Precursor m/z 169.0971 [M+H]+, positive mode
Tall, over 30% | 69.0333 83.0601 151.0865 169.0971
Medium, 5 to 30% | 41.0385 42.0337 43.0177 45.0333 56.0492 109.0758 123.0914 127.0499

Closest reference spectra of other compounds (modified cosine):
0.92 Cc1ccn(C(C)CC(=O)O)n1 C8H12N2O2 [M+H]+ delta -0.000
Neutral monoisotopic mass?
168.0899
What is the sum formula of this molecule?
C8H12N2O2
Which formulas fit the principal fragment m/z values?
151.0865 C8H11N2O+; 123.0914 C7H11N2+; 109.0758 C6H9N2+; 83.0601 C4H7N2+; 69.0333 C4H5O+; 45.0333 C2H5O+; 43.0177 C2H3O+; 41.0385 C3H5+
double_bond_equivalents:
4
Write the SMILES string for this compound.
Cc1ccn(CC(C)C(=O)O)n1
Instrument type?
Orbitrap ID-X
Energy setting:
stepped or merged NCE 20/30/60
